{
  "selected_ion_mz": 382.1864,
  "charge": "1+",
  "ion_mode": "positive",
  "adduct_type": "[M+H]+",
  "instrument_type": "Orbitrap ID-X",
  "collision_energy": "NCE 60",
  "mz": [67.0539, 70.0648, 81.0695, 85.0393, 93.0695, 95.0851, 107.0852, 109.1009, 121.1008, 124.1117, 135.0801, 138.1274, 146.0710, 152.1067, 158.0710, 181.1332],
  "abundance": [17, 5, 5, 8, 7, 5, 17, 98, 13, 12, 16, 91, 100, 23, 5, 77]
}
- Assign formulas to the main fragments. 181.1332 C10H17N2O+, 152.1067 C9H14NO+, 146.0710 C8H8N3+, 138.1274 C9H16N+, 109.1009 C8H13+
- For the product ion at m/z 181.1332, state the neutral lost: C10H7N3O2
- Elemental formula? C20H23N5O3
- Index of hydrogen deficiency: 12
- Deduced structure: CC1CC(C)CC2(C1)NC(=O)N(CC(=O)Nc1ccc3nccnc3c1)C2=O
